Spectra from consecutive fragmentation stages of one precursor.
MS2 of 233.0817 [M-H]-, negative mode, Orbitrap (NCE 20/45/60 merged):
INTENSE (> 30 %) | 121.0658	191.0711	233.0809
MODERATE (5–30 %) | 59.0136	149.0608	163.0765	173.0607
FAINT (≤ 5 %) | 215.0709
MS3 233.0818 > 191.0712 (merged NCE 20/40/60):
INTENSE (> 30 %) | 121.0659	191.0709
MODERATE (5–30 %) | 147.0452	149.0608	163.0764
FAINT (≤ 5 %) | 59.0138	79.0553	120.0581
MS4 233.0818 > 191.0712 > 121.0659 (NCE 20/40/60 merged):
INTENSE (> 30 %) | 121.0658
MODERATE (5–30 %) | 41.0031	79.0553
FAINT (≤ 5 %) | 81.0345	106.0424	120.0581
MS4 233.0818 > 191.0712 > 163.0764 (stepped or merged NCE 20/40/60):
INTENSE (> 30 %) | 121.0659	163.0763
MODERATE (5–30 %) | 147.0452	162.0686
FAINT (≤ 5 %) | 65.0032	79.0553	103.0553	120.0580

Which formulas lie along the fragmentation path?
C13H13O4- -(C2H2O)-> C11H11O3- -(C3H2O2)-> C8H9O-
C13H13O4- -(C2H2O)-> C11H11O3- -(CO)-> C10H11O2-
Formula	C13H14O4
Class	Benzenoids > Tetralins
Name	GTRI-02
Smiles	CC(=O)c1c(O)cc2c(c1C)C(=O)CC(O)C2
